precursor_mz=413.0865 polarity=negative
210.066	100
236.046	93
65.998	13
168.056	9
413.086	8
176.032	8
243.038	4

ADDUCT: [M-H]-
NEUTRAL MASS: 414.0940
FORMULA: C20H13F3N4O3
GROUPS: amide, benzene ring, pyridine, trifluoromethyl
SMILES: n1cccc2cc(-c3nnc(CC(=O)Nc4ccc(OC(F)(F)F)cc4)o3)ccc12
INSTRUMENT: Orbitrap ID-X
COLLISION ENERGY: 30% (normalized)
